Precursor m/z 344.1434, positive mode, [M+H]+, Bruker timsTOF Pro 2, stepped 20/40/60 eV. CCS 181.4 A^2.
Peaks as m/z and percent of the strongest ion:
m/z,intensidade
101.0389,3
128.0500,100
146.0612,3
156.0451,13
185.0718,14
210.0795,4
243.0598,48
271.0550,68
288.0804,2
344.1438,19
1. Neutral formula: C18H21N3O2S
2. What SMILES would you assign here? CC(C)(C)NC(=O)C1CSCN1C(=O)c1nccc2ccccc12
